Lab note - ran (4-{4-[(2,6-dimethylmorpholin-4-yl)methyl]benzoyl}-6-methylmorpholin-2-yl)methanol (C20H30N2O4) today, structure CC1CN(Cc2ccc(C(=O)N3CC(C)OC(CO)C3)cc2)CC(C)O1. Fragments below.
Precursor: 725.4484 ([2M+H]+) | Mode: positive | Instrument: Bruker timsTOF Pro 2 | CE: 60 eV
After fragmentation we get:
[91.055, 2] [114.092, 5] [119.048, 4] [119.085, 2] [130.087, 6] [156.066, 4] [161.060, 4] [220.133, 4] [230.118, 8] [233.135, 5] [248.129, 93] [363.228, 100]
Collision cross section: 276.8
